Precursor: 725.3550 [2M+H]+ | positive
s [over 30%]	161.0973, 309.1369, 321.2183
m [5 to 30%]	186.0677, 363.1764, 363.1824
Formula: C21H22N4O2
Fragments: 363.1824 C21H23N4O2+; 186.0677 C10H8N3O+; 161.0973 C11H13O+
Smiles: Cn1cnc(-c2ccc(C(=O)NCc3ccccc3OCC3CC3)cc2)n1
Name: N-{[2-(cyclopropylmethoxy)phenyl]methyl}-4-(1-methyl-1H-1,2,4-triazol-3-yl)benzamide
Instrument: Bruker timsTOF Pro 2
Collision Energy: 40 eV
Ccs: 257.5
